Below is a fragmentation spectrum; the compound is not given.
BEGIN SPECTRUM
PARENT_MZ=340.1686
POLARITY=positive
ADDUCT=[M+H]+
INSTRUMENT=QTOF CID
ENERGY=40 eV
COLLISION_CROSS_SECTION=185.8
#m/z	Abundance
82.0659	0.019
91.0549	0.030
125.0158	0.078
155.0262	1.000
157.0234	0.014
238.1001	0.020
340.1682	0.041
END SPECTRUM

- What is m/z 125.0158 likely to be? C7H6Cl+
- Which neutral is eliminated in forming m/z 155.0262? C10H19NO2
- Any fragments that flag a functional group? 125.0158 = chlorobenzyl, 91.0549 = benzyl/tropylium
- Top-ranked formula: C18H26ClNO3
- double_bond_equivalents: 6
- Substructure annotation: methoxy, tertiary amine, benzene ring, piperidine, aryl chloride
- Write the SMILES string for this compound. C1(OC2CCN(Cc3cc(OC)ccc3Cl)CC2)CCOCC1
